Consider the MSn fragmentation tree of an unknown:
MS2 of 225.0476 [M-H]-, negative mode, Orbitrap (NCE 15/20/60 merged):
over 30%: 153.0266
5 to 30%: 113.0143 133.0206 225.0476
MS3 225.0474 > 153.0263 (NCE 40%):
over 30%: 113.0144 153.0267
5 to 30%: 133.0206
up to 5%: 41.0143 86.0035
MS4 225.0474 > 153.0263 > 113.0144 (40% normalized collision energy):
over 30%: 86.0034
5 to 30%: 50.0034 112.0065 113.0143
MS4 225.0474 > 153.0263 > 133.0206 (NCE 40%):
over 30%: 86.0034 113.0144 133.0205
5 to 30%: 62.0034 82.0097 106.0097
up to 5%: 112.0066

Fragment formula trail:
C10H7F2N2O2- -(C3H4O2)-> C7H3F2N2- -(F2H2)-> C7HN2-
C10H7F2N2O2- -(C3H4O2)-> C7H3F2N2- -(FH)-> C7H2FN2-
Formula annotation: C10H8F2N2O2. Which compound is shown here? 3-(5,6-difluoro-1H-1,3-benzodiazol-1-yl)propanoic acid. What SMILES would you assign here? c12cc(F)c(F)cc1ncn2CCC(=O)O.
